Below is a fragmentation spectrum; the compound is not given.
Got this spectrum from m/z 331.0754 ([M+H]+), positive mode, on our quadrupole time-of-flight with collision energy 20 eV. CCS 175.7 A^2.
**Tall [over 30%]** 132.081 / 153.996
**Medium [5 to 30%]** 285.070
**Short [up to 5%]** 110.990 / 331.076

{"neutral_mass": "330.0674", "precursor_ion": "C16H15N2O4S+", "fragments": "285.070 C15H13N2O2S+; 153.996 C6H4NO2S+; 132.081 C9H10N+", "neutral_losses": "CH2O2 (formic acid (or H2O + CO)) to 285.070", "formula": "C16H14N2O4S", "rdbe": "11", "groups": "carboxylic acid, amide, benzene ring, thiophene", "smiles": "NC(=O)c1ccc(C(=O)N2Cc3ccccc3CC2C(=O)O)s1", "name": "2-(5-carbamoylthiophene-2-carbonyl)-1,2,3,4-tetrahydroisoquinoline-3-carboxylic acid"}
